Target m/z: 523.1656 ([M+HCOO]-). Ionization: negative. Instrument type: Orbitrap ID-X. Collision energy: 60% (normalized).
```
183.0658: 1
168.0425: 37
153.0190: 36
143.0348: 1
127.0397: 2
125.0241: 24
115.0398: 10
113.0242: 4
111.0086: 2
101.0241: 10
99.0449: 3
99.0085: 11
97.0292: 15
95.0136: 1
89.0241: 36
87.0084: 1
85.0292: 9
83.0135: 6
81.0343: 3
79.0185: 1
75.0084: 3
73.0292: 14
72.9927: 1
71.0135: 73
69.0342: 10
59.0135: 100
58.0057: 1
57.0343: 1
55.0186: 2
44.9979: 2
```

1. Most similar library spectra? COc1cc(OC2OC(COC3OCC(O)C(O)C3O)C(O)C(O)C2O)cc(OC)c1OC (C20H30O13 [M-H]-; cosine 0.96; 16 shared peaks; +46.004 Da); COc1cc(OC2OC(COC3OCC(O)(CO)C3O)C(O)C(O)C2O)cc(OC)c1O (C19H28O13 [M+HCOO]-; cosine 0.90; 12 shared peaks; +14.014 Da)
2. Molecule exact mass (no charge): 478.1686
3. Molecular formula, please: C20H30O13
4. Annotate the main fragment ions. 168.0425 C8H8O4-; 71.0135 C3H3O2-; 59.0135 C2H3O2-
5. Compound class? Organooxygen compounds / Carbohydrates and carbohydrate conjugates
6. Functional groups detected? alcohol, methoxy, glycoside, benzene ring
7. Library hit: Kelampayoside A
8. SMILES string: COc1cc(OC2OC(COC3OCC(O)(CO)C3O)C(O)C(O)C2O)cc(OC)c1OC
9. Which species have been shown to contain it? Nauclea orientalis, Betula maximowicziana, Betula ermanii, Acer saccharum and 1 more
